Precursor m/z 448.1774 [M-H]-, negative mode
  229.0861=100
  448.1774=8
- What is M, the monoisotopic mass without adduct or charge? 449.1838
- Candidate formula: C26H27NO6
- Give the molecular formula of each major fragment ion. 229.0861 C14H13O3-
- Unsaturation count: 14
- Connectivity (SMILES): Cc1c(OC(C)C(=O)NC(Cc2ccccc2)C(=O)O)ccc2c3c(c(=O)oc12)CCCC3
- MS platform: Orbitrap ID-X
- Energy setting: 20% (normalized)
